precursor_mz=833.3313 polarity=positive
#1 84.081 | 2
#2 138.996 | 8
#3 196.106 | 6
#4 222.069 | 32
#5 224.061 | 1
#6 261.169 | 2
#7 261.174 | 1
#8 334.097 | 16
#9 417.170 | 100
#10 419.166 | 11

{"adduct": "[2M+H]+", "formula": "C21H25ClN4O3", "precursor_ion": "C42H51Cl2N8O6+", "fragments": "222.069 C12H13ClNO+; 138.996 C7H4ClO+", "smiles": "O=C(c1ccc(Cl)cc1)N1CCCC(n2ncc(N3CCC(O)CC3)cc2=O)C1", "instrument": "Bruker timsTOF Pro 2", "collision_energy": "60 eV", "ccs": "287.5"}
